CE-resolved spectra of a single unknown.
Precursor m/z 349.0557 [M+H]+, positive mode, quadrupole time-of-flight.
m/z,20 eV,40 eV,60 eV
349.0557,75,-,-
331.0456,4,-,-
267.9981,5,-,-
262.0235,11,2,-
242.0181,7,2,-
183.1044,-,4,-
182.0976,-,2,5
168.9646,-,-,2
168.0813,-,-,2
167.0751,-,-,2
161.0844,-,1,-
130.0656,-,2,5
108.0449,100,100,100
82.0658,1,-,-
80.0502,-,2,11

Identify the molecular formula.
C16H17BrN2O2
Proposed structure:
c1(Br)cccc(C2CN(C(=O)c3cc[nH]c3C)CCO2)c1
Which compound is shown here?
2-(3-bromophenyl)-4-(2-methyl-1H-pyrrole-3-carbonyl)morpholine
